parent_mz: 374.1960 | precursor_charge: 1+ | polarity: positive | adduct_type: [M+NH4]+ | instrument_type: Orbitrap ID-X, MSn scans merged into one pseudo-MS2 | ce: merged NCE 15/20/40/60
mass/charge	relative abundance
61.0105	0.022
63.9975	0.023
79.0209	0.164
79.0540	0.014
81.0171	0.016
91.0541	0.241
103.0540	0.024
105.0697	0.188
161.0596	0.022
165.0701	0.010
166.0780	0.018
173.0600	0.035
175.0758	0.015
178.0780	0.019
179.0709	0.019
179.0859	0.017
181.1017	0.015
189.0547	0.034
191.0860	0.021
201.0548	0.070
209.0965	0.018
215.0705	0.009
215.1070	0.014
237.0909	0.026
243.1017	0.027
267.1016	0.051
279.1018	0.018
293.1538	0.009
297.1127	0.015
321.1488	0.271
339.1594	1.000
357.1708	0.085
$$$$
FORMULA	C21H24O5
CLASS	Phenylpropanoids and polyketides / Stilbenes
SMILES	COc1cc(CCc2ccccc2)c(C(=O)O)c2c1CC(C(C)(C)O)O2
